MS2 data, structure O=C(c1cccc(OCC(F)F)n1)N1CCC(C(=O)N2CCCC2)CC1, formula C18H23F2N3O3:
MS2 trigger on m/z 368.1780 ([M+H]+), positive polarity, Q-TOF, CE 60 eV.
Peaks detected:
72.0811(2) = C4H10N+,93.0211(23) = C5H3NO+,94.0290(27) = C5H4NO+,110.0406(3) = C6H5FN+,158.0418(100) = C7H6F2NO+,176.0532(5),186.0366(4) = C8H6F2NO2+
Collision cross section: 181.5
